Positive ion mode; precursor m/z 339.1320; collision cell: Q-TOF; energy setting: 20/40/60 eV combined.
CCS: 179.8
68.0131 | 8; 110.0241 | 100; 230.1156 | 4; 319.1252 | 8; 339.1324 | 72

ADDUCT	[M+H]+
NEUTRAL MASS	338.1242
FORMULA	C17H17F3N2O2
PRECURSOR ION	C17H18F3N2O2+
NEUTRAL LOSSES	FH (hydrogen fluoride) to 319.1252
SMILES	Cc1ocnc1C(=O)N1CCC(c2ccc(C(F)(F)F)cc2)CC1
